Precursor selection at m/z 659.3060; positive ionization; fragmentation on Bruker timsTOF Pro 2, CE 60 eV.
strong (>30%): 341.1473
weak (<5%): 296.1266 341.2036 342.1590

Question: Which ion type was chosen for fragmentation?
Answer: [2M+Na]+
Question: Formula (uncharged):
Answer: C17H22N2O4
Question: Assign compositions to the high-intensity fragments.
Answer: 341.1473 C17H22N2NaO4+
Question: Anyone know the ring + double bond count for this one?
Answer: 8
Question: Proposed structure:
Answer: NC(=O)C1(NC(=O)COc2ccc3c(c2)CCCC3)CC(O)C1
